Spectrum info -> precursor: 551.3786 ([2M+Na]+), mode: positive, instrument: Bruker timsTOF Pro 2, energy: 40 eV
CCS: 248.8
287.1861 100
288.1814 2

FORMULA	C14H24N4O
